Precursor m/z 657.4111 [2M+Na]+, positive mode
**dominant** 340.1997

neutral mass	317.2103
formula	C18H27N3O2
rdbe	7
instrument	Bruker timsTOF Pro 2
collision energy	40 eV
ccs	271.2
